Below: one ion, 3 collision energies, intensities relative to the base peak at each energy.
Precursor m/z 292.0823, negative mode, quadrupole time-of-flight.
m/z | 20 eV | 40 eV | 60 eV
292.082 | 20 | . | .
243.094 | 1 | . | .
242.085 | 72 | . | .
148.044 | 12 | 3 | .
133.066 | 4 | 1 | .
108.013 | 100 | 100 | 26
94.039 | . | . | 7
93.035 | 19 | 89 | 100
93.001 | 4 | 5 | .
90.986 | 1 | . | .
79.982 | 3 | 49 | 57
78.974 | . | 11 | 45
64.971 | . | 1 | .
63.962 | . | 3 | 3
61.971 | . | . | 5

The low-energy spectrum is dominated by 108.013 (C2H6NO2S-), the high-energy spectrum by 93.035 (C6H5O-).
Which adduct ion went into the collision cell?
[M-H]-
Product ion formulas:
242.085 C11H16NO3S-; 148.044 C5H10NO2S-; 108.013 C2H6NO2S-; 93.035 C6H5O-; 79.982 H2NO2S-; 78.974 HNO2S-
Formula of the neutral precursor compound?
C12H17F2NO3S
Propose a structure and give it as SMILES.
c1(OC(F)F)ccccc1C(CC)NS(=O)(=O)CC
Annotated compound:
N-{1-[2-(difluoromethoxy)phenyl]propyl}ethane-1-sulfonamide
